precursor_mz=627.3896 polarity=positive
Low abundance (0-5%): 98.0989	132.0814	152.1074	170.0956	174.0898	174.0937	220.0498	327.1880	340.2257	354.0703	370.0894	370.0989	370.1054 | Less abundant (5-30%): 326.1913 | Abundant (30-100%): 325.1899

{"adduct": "[2M+Na]+", "formula": "C18H26N2O2", "smiles": "COC1CCCCC1NC(=O)NC1Cc2ccccc2C1C", "instrument": "Bruker timsTOF Pro 2", "collision_energy": "60 eV", "ccs": "259.3"}
